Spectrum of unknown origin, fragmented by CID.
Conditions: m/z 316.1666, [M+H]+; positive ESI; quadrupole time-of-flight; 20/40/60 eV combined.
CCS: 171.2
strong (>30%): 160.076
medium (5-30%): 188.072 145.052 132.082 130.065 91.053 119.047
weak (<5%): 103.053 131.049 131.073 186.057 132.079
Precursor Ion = C17H22N3O3+
Diagnostic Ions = 91.053 = benzyl/tropylium
Formula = C17H21N3O3
Groups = amide, lactam, benzene ring, pyrrolidine
Name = (3S,4S)-4-methyl-1-[2-(1-oxo-1,2,3,4-tetrahydroisoquinolin-2-yl)acetyl]pyrrolidine-3-carboxamide
Smiles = CC1CN(C(=O)CN2CCc3ccccc3C2=O)CC1C(N)=O
